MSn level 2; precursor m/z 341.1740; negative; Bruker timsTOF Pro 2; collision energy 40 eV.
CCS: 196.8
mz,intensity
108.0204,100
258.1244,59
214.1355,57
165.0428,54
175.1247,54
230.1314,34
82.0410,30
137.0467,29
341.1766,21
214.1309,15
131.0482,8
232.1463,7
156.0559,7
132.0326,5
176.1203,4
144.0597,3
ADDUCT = [M-H]-
FORMULA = C17H22N6O2
NAME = 2-{[6-(4-methylpiperidin-1-yl)pyridin-3-yl]formamido}-N-(1H-pyrazol-4-yl)acetamide
SMILES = CC1CCN(c2ccc(C(=O)NCC(=O)Nc3cn[nH]c3)cn2)CC1
